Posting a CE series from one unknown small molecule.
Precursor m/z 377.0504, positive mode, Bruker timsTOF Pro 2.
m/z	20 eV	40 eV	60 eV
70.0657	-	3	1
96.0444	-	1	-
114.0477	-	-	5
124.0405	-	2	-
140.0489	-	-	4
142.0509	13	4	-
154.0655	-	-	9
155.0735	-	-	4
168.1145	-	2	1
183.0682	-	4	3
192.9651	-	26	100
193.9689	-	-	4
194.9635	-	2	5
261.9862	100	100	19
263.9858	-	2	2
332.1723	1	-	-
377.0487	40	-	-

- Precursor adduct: [M+H]+
- Major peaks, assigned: 261.9862 C12H9BrNO+; 142.0509 C6H8NO3+
- Chemical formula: C17H17BrN2O3
- Translate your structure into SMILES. Cn1c(C(=O)N2CCC(C(=O)O)C2)ccc1-c1ccc(Br)cc1
